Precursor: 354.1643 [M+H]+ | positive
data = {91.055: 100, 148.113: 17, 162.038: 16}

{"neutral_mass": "353.1562", "candidate_formulas": "C10H24N7O5P (-1.8 ppm), C20H23N3OS (+2.4 ppm), C14H23ClF3N5 (-6.8 ppm); 55 CHNOPSFCl formulas within 10 ppm", "formula": "C20H23N3OS", "fragments": "162.038 C9H8NS+, 148.113 C10H14N+, 91.055 C7H7+", "smiles": "CCN(CC(=O)NCCc1nc2ccccc2s1)Cc1ccccc1", "instrument": "Bruker timsTOF Pro 2", "collision_energy": "40 eV", "ccs": "186.8"}
